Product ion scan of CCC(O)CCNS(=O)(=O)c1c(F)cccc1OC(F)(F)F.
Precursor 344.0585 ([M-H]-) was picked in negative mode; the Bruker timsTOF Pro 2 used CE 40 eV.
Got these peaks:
79.9574 (5%) [O3S-]
84.9910 (100%) [CF3O-]
107.9762 (14%)
159.0064 (5%) [C7H2F3O-]
164.0382 (3%) [C5H10NO3S-]
CCS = 165.9
